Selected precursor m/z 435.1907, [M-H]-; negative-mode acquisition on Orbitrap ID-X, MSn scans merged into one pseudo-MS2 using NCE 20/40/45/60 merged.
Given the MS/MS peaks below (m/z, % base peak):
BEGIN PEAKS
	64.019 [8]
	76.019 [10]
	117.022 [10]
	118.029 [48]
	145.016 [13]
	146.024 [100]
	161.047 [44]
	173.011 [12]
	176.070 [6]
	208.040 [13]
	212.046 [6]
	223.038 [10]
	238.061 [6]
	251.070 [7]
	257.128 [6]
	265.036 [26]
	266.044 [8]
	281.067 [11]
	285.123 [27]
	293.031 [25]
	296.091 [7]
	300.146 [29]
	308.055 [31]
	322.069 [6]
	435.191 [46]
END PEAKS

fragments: 308.055 C17H10NO5-, 300.146 C17H20N2O3-, 296.091 C17H14NO4-, 285.123 C16H17N2O3-, 281.067 C16H11NO4-, 251.070 C16H11O3-, 161.047 C9H7NO2-, 64.019 C4H2N-
formula: C25H28N2O5
groups: amide, methoxy, tertiary amine, benzene ring, piperidine
smiles: c1c(-c2c(NC(=O)CN3CCC(C)CC3)oc3ccccc3c2=O)ccc(OC)c1OC
